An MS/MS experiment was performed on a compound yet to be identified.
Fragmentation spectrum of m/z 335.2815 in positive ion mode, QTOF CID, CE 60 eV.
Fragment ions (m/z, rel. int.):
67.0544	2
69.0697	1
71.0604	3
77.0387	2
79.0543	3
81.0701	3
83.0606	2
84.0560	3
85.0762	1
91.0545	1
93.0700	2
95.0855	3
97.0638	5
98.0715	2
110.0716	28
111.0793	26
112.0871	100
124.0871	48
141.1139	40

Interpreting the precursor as [M+H]+ gives M = 335.2815 - 1.0073, i.e. 334.2742 Da.
The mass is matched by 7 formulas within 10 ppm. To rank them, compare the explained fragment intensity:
C19H34N4O +2.9 ppm, 100%
C17H39N2O2P -2.1 ppm, 82%
C12H31FN10 +7.5 ppm, 69%
C16H35FN4O2 -0.5 ppm, 2%
C16H38N4OS -7.2 ppm, 2%
best_formula=C19H34N4O ppm_error=+2.9 rdbe=5
Sub-formulas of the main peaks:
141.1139 C6H13N4+, loss of C13H22O
124.0871 C6H10N3+, loss of C13H25NO
112.0871 C5H10N3+, loss of C14H25NO
111.0793 C7H11O+, loss of C12H24N4
110.0716 C5H8N3+, loss of C14H27NO
97.0638 C6H9O+, loss of C13H26N4
95.0855 C7H11+, loss of C12H24N4O
Possible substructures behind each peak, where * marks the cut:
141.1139 *NCC(C)c1nncn1C
124.0871 *CC(C)c1nncn1C
112.0871 *C(C)c1nncn1C
110.0716 *C(C)c1nncn1C
The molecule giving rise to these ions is CCC(C)(C)C1CCC(CC(=O)NCC(C)c2nncn2C)CC1 (C19H34N4O).
Because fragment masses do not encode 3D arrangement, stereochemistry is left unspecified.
